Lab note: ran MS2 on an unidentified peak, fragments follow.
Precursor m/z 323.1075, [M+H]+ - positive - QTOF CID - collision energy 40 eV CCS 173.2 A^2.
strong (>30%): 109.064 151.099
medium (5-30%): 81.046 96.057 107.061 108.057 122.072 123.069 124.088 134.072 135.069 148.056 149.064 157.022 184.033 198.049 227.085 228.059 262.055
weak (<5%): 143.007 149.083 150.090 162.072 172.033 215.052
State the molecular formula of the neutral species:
C15H16ClFN4O
Structure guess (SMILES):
Nc1ccnc(CN2CCOC(c3ccc(F)cc3Cl)C2)n1
